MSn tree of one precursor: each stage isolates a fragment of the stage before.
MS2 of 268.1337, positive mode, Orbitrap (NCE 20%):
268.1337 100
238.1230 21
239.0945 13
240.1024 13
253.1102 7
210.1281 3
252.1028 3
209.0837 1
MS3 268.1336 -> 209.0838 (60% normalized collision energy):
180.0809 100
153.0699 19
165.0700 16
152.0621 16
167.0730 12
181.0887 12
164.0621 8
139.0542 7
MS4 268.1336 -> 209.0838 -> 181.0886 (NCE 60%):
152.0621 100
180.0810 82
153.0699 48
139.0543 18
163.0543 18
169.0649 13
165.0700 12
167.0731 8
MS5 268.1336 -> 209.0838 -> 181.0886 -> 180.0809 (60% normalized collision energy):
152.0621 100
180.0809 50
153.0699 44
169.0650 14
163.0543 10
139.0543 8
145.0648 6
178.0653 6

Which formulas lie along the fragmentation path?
C17H18NO2+ -(C3H7O)-> C14H11NO+ -(CO)-> C13H11N+ -(H)-> C13H10N+
Adduct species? [M+H]+. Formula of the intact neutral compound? C17H17NO2. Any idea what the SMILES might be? CCc1cccc2c1N(C)Cc1cc3c(cc1-2)OCO3. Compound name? HLY78.
